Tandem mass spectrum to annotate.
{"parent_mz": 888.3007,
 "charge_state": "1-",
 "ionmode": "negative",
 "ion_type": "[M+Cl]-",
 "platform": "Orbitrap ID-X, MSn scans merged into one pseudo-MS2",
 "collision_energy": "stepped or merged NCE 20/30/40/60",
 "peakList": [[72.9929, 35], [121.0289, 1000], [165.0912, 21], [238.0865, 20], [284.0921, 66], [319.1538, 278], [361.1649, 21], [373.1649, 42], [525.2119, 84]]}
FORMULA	C47H51NO14
SMILES	C1(OC(=O)C(O)C(NC(=O)c2ccccc2)c2ccccc2)CC2(O)C(OC(=O)c3ccccc3)C3C4(OC(C)=O)COC4CC(O)C3(C)C(=O)C(OC(C)=O)C(=C1C)C2(C)C
MAIN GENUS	Taxus
